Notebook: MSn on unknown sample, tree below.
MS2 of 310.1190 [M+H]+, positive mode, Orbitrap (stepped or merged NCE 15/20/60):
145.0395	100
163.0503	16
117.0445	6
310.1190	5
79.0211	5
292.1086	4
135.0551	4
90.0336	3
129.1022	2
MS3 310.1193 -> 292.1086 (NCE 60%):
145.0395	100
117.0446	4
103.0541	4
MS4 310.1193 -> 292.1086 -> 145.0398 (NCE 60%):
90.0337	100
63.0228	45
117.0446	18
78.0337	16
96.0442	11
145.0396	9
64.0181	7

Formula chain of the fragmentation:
C17H16N3O3+ -(H2O)-> C17H14N3O2+ -(C9H9NO)-> C8H5N2O+
1. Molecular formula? C17H15N3O3
2. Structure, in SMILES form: O=C(NCC(C(=O)O)c1ccccc1)c1cnn2ccccc12
